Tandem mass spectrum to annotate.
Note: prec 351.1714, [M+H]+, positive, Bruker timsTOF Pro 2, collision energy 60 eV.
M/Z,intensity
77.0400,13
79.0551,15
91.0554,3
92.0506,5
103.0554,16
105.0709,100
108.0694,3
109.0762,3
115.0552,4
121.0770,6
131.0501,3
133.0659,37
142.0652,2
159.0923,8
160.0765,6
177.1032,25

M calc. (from [M+H]+): 351.1714 - 1.0073 = 350.1641 Da
Formula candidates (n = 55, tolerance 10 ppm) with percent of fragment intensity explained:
C18H23FN2O4 -0.2 ppm, 100%
C14H22N8OS +1.1 ppm, 100%
C21H22N2O3 +3.1 ppm, 100%
C16H23ClN6O +5.5 ppm, 100%
Tied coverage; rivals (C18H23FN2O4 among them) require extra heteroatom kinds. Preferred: C21H22N2O3, +3.1 ppm, RDBE 12.
Consistent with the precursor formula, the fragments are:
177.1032 C10H13N2O+, loss of C11H10O2
133.0659 C9H9O+, loss of C12H14N2O2
105.0709 C8H9+, loss of C13H14N2O3
103.0554 C8H7+, loss of C13H16N2O3
79.0551 C6H7+, loss of C15H16N2O3
Bond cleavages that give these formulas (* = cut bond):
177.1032 *Nc1cccc(N2CCCC2=O)c1
133.0659 *C1CCOc2ccccc21
Match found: C21H22N2O3 / O=C(CC1CCOc2ccccc21)Nc1cccc(N2CCCC2=O)c1
